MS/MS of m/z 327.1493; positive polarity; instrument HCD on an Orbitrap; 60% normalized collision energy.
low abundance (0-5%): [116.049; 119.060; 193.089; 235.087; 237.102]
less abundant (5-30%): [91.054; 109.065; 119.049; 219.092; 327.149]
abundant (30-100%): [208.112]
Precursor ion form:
[M+H]+
Suggest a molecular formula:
C22H18N2O
SMILES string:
Cc1cccc(-n2c(-c3ccccc3C)nc3ccccc3c2=O)c1
